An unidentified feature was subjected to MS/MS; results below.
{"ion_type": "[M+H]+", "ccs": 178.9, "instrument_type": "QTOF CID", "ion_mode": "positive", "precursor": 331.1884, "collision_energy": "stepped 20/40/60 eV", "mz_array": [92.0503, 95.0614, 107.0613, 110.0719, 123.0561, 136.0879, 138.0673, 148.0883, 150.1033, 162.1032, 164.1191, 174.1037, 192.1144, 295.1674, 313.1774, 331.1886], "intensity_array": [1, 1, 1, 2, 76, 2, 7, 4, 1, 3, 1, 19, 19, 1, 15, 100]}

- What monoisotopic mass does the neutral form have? 330.1804
- State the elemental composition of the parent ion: C16H23N6O2+
- What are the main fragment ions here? 313.1774 C16H21N6O+, 192.1144 C10H14N3O+, 174.1037 C10H12N3+, 162.1032 C9H12N3+, 148.0883 C8H10N3+, 138.0673 C6H8N3O+, 123.0561 C6H7N2O+
- The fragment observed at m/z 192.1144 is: C10H14N3O+
- Losses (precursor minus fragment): H2O (water) to 313.1774
- Give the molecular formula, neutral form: C16H22N6O2
- Total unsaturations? 9
- Identify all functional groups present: amide, pyrazole
- SMILES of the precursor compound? Cc1cn(C)nc1C(=O)NCC1CCC(c2nc(C3CC3)n[nH]2)O1
- Proposed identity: N-{[(2R,5S)-5-(3-cyclopropyl-1H-1,2,4-triazol-5-yl)oxolan-2-yl]methyl}-1,4-dimethyl-1H-pyrazole-3-carboxamide
